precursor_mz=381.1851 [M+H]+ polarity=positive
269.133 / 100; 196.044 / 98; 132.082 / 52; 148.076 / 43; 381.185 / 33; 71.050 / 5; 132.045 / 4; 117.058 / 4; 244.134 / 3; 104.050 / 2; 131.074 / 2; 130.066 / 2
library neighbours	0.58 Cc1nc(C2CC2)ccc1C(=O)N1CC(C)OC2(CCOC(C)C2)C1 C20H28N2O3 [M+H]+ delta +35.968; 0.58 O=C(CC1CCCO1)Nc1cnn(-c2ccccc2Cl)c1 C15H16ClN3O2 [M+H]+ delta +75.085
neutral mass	380.1770
candidate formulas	C11H28Cl2F2N8 (-1.0 ppm), C13H27F3N2O7 (+2.1 ppm), C19H28N2O4S (+2.2 ppm), C22H25ClN4 (+2.8 ppm), C25H23F3 (+6.9 ppm); 78 CHNOPSFCl formulas within 10 ppm
formula	C19H28N2O4S
precursor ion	C19H29N2O4S+
smiles	CCN(CC)S(=O)(=O)c1ccc2c(c1)CCCN2C(=O)CC1CCCO1
instrument	Bruker timsTOF Pro 2
collision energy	stepped 20/40/60 eV
ccs	196.9
